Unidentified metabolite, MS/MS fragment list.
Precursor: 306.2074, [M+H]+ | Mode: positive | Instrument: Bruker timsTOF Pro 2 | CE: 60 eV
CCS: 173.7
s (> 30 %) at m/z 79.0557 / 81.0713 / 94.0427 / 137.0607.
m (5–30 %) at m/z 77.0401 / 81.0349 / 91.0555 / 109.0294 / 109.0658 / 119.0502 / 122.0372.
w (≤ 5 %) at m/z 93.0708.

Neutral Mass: 305.1991
Fragments: 137.0607 C8H9O2+, 122.0372 C7H6O2+, 94.0427 C6H6O+, 81.0713 C6H9+, 79.0557 C6H7+
Formula: C18H27NO3
Rdbe: 6
Smiles: CC(C)c1occc1C(=O)N1CCCC1C1CCCCC1O
